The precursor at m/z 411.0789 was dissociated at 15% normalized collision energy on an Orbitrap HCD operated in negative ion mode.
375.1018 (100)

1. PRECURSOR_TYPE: [M+Cl]-
2. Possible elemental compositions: C18H20N2O5S (+0.5 ppm), C15H21FN2O6S (-2.5 ppm), C19H21FN2OS2 (+4.2 ppm), C15H19ClF2N4O3 (-5.0 ppm); 69 CHNOPSFCl formulas within 5 ppm
3. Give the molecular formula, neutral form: C18H20N2O5S
4. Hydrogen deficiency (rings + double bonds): 10
5. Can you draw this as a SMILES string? CCN(CC)S(=O)(=O)c1ccc(NC(=O)c2ccc3c(c2)OCO3)cc1
